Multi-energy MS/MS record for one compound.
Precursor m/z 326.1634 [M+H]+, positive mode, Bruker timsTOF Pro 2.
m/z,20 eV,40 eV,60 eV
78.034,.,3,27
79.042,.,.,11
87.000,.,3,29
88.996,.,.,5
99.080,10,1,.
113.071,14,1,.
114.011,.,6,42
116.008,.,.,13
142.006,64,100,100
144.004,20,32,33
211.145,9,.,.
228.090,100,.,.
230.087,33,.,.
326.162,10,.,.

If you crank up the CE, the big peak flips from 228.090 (C10H15ClN3O+) to 142.006 (C6H5ClNO+).
Which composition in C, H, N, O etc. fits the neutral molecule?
C16H24ClN3O2
Which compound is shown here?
1-[4-(4-chloro-1-methyl-1H-pyrrole-2-carbonyl)piperazin-1-yl]-3,3-dimethylbutan-1-one
Can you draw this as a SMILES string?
Cn1cc(Cl)cc1C(=O)N1CCN(C(=O)CC(C)(C)C)CC1
